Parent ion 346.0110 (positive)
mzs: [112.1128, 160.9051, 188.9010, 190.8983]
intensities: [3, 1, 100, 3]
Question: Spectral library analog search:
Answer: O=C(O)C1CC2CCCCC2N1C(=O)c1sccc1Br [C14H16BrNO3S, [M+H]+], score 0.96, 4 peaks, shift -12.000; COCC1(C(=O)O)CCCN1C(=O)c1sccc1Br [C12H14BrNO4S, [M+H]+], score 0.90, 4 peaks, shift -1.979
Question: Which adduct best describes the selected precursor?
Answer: [M+H]+
Question: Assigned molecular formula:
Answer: C13H16BrNO3S
Question: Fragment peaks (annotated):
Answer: 188.9010 C5H2BrOS+, 112.1128 C7H14N+
Question: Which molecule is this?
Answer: 1-(3-bromothiophene-2-amido)-4-methylcyclohexane-1-carboxylic acid
Question: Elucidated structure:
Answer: O=C(O)C1(NC(=O)c2sccc2Br)CCC(C)CC1
Question: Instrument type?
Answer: Bruker timsTOF Pro 2
Question: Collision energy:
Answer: 40 eV
Question: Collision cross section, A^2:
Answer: 163.3
